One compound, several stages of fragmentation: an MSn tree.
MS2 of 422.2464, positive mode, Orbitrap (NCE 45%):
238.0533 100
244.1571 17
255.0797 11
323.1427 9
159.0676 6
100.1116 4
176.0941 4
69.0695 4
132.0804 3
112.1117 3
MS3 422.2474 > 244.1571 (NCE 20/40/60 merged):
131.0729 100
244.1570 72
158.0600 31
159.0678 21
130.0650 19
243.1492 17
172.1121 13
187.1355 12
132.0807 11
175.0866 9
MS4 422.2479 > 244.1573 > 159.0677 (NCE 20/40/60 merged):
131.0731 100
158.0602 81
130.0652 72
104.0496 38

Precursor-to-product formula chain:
C22H36N3O3S+ -(C7H16NO2S)-> C15H20N2O+ -(C5H11N)-> C10H9NO+
{"adduct": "[M+H]+", "formula": "C22H35N3O3S", "smiles": "CC1CCN(C(CNC(=O)c2ccc3c(c2)CCCN3S(C)(=O)=O)C(C)C)CC1"}
